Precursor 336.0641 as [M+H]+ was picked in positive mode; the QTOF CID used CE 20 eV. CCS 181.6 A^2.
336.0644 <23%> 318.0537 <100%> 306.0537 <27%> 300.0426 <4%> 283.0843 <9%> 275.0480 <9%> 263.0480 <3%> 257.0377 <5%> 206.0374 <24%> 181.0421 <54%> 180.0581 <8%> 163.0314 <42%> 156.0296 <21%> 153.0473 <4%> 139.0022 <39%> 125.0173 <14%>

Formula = C16H14ClNO5
Groups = carboxylic acid, amide, benzene ring, furan, aryl chloride
Smiles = C1CC(NC(=O)c2cc(C(=O)O)co2)C(c2ccc(Cl)cc2)O1
Name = 5-{[2-(4-chlorophenyl)oxolan-3-yl]carbamoyl}furan-3-carboxylic acid
